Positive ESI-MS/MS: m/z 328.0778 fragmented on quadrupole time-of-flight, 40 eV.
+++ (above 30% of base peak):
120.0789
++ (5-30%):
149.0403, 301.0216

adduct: [M+H]+
neutral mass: 327.0696
candidate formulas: C15H18ClNO3S (+2.8 ppm), C11H16F3N3OS2 (+5.6 ppm), C8H15ClFN7O2S (+7.6 ppm); 75 CHNOPSFCl formulas within 10 ppm
formula: C15H18ClNO3S
precursor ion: C15H19ClNO3S+
fragments: 120.0789 C8H10N+
smiles: CC1C(NC(=O)C2(c3ccc(Cl)cc3)CC2)CCS1(=O)=O
